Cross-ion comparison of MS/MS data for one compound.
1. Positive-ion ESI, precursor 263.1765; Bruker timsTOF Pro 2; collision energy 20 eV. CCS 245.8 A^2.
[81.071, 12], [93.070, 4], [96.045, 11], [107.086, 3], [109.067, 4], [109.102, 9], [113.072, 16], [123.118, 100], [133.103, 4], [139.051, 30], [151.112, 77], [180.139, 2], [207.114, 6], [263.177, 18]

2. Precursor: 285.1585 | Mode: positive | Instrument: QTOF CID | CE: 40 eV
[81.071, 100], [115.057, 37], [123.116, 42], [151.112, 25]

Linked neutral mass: 262.1692 from 263.1765 as [M+H]+, 262.1693 from 285.1585 as [M+Na]+
Composition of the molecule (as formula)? C15H22N2O2. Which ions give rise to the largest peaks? from the [M+H]+ precursor, 151.112 C10H15O+, 139.051 C6H7N2O2+, 123.118 C9H15+, 113.072 C5H9N2O+, 81.071 C6H9+. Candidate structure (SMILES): CC(C)=CC1C(C(=O)NCc2cc(C)on2)C1(C)C.
